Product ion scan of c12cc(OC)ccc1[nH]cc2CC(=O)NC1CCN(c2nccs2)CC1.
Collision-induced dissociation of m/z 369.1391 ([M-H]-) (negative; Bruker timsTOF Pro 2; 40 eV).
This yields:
high (> 30 %) at m/z 144.0459; 145.0537; 354.1165.
low (≤ 5 %) at m/z 118.0427; 369.1398.
Ion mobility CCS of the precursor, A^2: 189.1
